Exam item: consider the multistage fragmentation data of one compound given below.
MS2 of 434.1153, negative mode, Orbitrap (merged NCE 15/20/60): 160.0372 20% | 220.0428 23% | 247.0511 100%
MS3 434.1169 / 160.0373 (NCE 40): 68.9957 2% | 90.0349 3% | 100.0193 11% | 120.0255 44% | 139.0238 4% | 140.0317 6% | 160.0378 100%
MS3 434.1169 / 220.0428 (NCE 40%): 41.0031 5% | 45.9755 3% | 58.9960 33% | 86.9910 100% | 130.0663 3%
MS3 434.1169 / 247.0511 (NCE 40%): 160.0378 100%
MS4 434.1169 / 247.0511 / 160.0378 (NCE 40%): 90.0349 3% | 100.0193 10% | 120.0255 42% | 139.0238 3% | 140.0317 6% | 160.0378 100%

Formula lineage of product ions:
C21H19F3N3O2S-, minus C10H9F3N2 gives C11H10NO2S-
Question: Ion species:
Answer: [M-H]-
Question: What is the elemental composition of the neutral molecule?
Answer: C21H20F3N3O2S
Question: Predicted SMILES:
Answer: CCN1C(=O)C(CC(=O)Nc2cccc(C)c2)SC1=Nc1cccc(C(F)(F)F)c1
